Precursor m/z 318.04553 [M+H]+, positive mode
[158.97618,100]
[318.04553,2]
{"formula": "C17H13Cl2NO", "smiles": "Cc1cc(=O)n(Cc2ccc(Cl)cc2Cl)c2ccccc12", "name": "1-(2,4-dichlorobenzyl)-4-methyl-2(1H)-quinolinone", "instrument": "Orbitrap ID-X", "collision_energy": "30% (normalized)"}
